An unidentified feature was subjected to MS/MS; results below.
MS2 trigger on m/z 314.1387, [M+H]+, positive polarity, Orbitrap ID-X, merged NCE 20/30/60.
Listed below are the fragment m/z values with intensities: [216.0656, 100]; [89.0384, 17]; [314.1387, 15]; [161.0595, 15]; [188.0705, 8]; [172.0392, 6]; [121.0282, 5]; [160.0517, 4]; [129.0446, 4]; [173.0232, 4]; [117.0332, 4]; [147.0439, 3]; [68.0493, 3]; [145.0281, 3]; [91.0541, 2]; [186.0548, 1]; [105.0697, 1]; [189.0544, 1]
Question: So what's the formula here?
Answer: C18H19NO4
Question: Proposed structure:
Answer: O=C(c1cc(=O)c2ccccc2o1)N1CCOC12CCCCC2
Question: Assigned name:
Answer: 2-(1-oxa-4-azaspiro[4.5]dec-4-ylcarbonyl)-4H-chromen-4-one
